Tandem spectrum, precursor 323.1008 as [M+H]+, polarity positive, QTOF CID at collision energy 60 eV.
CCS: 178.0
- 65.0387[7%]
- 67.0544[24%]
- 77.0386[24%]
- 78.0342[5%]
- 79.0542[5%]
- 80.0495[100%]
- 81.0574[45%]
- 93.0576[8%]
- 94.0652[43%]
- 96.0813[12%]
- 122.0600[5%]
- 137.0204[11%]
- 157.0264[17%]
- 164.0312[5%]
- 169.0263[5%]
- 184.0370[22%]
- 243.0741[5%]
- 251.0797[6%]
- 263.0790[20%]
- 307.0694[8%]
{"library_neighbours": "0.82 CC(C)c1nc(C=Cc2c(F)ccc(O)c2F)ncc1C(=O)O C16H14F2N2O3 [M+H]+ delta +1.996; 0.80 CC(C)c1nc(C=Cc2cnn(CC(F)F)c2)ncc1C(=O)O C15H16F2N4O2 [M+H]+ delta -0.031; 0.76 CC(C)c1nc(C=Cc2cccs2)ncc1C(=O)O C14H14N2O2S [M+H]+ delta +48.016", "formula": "C16H13F3N2O2", "diagnostic_ions": "77.0386 = phenyl", "groups": "carboxylic acid; benzene ring; pyrimidine; aryl fluoride", "name": "4-(propan-2-yl)-2-[2-(3,4,5-trifluorophenyl)ethenyl]pyrimidine-5-carboxylic acid", "smiles": "CC(C)c1nc(C=Cc2cc(F)c(F)c(F)c2)ncc1C(=O)O"}
